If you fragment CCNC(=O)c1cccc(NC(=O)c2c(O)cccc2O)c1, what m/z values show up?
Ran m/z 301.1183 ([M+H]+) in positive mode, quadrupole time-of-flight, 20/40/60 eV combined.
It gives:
72.0444 (23), 77.0386 (76), 81.0332 (36), 92.0495 (150), 94.0651 (330), 120.0447 (224), 137.0236 (286), 165.1029 (999), 256.0606 (127), 301.1183 (194)
Collision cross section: 174.1
